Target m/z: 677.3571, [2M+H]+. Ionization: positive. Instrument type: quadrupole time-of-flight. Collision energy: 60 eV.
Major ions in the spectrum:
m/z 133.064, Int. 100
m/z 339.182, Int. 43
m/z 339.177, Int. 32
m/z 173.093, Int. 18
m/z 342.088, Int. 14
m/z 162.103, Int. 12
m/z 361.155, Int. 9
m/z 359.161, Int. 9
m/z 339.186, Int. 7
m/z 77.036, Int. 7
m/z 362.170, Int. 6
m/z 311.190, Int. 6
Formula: C19H22N4O2
Fragments: 339.182 C19H23N4O2+, 162.103 C9H12N3+, 133.064 C9H9O+
Smiles: O=C(NCc1nnc(C2CC2)n1C1CC1)C1OCCc2ccccc21
